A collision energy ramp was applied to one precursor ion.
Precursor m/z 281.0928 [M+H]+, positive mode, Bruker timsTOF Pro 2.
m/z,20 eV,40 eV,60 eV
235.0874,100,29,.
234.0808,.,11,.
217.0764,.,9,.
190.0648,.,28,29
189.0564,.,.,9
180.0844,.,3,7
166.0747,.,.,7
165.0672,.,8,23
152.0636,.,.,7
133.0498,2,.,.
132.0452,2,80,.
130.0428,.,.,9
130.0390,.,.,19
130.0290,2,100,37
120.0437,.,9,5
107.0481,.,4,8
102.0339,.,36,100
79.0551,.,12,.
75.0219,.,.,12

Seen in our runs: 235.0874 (C15H11N2O+) tops the low-energy scan, 102.0339 (C7H4N+) tops the high-energy scan.
Give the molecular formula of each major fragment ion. 235.0874 C15H11N2O+; 234.0808 C15H10N2O+; 132.0452 C8H6NO+; 130.0290 C8H4NO+; 102.0339 C7H4N+; 79.0551 C6H7+; 75.0219 C6H3+. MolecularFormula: C16H12N2O3. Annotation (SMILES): N#Cc1cccc(C(=O)Nc2cccc(CC(=O)O)c2)c1.
